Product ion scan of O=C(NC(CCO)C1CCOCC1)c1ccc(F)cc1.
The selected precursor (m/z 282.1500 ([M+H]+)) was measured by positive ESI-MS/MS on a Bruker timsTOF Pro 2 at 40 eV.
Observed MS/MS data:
Ion m/z | Int.
75.024 | 3
79.055 | 5
81.071 | 3
91.055 | 3
95.030 | 27
95.086 | 3
123.025 | 100
140.052 | 9
